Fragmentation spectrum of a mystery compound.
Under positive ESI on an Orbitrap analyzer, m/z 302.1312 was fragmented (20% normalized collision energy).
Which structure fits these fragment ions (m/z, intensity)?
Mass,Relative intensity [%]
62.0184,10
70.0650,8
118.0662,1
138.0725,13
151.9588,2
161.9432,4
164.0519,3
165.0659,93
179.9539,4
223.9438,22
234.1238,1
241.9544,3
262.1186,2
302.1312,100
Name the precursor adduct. [M+H]+
Which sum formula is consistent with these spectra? C13H17F2N3O3
Functional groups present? methoxy, urea, pyridine, pyrrolidine
Suggested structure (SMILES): COc1ccc(C)nc1NC(=O)N1CCC(OC(F)F)C1
